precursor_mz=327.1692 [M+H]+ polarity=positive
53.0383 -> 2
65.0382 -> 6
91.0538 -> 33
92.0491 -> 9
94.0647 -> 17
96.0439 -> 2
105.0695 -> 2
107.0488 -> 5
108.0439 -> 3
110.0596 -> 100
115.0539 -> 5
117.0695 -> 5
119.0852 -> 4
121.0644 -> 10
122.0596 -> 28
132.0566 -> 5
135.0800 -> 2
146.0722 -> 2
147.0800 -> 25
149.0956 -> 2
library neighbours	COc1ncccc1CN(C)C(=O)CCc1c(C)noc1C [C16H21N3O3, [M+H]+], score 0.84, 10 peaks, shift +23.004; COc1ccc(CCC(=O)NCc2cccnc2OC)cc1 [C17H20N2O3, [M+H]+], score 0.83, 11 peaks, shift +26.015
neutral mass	326.1630
candidate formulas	C14H22F4N2O2 (+0.6 ppm), C9H20F2N8O3 (-2.2 ppm), C19H22N2O3 (-3.4 ppm), C10H24FN6O3P (-3.8 ppm); 19 CHNOPSFCl formulas within 5 ppm
formula	C19H22N2O3
fragments	147.0800 C10H11O+, 122.0596 C7H8NO+, 121.0644 C8H9O+, 110.0596 C6H8NO+, 94.0647 C6H8N+, 92.0491 C6H6N+, 91.0538 C7H7+, 65.0382 C5H5+
smiles	COc1ccc(C2(C(=O)N(C)Cc3cccnc3OC)CC2)cc1
name	1-(4-METHOXYPHENYL)-N-[(2-METHOXYPYRIDIN-3-YL)METHYL]-N-METHYLCYCLOPROPANE-1-CARBOXAMIDE
instrument	Orbitrap ID-X
collision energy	60% (normalized)
